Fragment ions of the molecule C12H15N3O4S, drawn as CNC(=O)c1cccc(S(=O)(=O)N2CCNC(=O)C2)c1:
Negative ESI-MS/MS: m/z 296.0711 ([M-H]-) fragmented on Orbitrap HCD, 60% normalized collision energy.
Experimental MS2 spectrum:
63.962 17 O2S-
64.970 12 HO2S-
93.035 2
99.057 5 C4H7N2O-
134.061 100 C8H8NO-
141.002 8 C6H5O2S-
150.056 7
163.019 3
198.023 4 C8H8NO3S-
